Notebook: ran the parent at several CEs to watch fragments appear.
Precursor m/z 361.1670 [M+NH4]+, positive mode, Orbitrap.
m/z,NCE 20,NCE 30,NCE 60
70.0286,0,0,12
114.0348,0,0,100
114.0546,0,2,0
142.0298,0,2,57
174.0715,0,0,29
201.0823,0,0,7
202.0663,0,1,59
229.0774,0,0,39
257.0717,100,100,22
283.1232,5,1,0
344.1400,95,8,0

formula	C18H18FN3O3
smiles	Cc1ccc(NC(=O)c2ccc(F)cn2)cc1C(=O)N1CCOCC1
